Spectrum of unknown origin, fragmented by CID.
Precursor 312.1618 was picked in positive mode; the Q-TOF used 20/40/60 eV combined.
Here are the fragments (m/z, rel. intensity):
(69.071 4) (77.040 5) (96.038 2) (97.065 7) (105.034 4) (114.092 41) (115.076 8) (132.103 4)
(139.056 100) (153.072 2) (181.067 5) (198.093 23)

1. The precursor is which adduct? [M+H]+
2. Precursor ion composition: C16H23FNO4+
3. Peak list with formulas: 198.093 C10H13FNO2+; 139.056 C8H8FO+; 114.092 C6H12NO+
4. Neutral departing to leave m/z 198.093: C6H10O2
5. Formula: C16H22FNO4
6. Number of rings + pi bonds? 6
7. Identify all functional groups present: carboxylic acid, amide, methoxy, benzene ring, aryl fluoride
8. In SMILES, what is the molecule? COc1ccc(CCC(=O)NC(C)(C)CCC(=O)O)cc1F
